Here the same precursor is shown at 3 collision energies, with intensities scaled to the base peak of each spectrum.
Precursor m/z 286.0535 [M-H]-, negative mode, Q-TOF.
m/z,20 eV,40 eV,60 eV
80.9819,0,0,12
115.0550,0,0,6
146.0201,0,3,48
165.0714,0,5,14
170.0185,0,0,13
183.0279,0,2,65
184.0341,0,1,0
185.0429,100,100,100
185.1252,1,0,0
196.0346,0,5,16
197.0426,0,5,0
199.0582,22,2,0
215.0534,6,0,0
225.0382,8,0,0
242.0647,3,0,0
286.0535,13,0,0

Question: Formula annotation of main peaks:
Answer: 196.0346 C13H8S-; 185.0429 C12H9S-; 183.0279 C12H7S-; 170.0185 C11H6S-; 80.9819 C4HS-
Question: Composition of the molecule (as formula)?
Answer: C15H13NO3S
Question: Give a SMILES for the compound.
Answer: O=C(O)CNC(=O)c1cc2c(s1)-c1ccccc1CC2
